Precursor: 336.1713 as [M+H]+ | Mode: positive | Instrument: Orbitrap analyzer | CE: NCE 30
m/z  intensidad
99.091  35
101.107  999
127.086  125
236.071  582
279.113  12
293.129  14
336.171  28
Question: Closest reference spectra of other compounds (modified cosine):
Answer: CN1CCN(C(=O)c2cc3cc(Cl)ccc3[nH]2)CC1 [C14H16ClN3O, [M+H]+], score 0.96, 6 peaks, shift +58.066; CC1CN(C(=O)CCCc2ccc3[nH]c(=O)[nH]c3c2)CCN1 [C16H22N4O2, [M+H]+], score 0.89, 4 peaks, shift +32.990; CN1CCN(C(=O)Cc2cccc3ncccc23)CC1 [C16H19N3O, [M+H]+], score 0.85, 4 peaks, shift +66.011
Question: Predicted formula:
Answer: C20H21N3O2
Question: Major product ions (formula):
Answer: 236.071 C15H10NO2+
Question: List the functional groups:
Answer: amide, tertiary amine, benzene ring, indole, piperazine
Question: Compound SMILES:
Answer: CN1CCN(C(=O)c2cc3cc(Oc4ccccc4)ccc3[nH]2)CC1
